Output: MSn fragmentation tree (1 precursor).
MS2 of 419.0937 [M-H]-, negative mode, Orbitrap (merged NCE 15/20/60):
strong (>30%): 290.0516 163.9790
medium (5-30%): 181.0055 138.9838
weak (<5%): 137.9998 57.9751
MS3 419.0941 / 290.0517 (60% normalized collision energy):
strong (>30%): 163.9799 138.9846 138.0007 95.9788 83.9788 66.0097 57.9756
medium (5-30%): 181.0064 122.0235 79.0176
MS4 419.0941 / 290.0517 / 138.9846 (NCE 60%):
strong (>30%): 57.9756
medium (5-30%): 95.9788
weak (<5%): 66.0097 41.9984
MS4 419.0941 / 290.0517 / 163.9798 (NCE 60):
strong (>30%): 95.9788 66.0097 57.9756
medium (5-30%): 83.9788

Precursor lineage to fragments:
C17H16FN6O4S-, minus C5H7NO3 gives C12H9FN5OS-, minus C7H9FN gives C5N4OS-
1. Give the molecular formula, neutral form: C17H17FN6O4S
2. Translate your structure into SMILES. n1c(SCC(NC(C)=O)C(=O)O)n(Cc2ccc(F)cc2)c2nc(N)[nH]c(=O)c12
